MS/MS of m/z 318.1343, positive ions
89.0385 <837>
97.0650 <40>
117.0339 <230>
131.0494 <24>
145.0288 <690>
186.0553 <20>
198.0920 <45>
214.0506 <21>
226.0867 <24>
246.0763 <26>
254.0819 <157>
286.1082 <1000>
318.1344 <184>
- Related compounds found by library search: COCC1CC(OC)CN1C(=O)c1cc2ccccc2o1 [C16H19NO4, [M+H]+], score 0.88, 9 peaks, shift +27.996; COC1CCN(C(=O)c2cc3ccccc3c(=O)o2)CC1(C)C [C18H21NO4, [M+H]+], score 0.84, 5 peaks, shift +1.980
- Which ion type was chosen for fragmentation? [M+H]+
- What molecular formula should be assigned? C17H19NO5
- Which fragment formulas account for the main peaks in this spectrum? 286.1082 C16H16NO4+, 254.0819 C15H12NO3+, 198.0920 C13H12NO+, 145.0288 C9H5O2+, 117.0339 C8H5O+
- Resolved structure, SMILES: COCC1CC(OC)CN1C(=O)c1cc2ccccc2c(=O)o1
- Instrument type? Bruker timsTOF Pro 2
- CE: stepped 20/40/60 eV
- CCS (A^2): 172.8
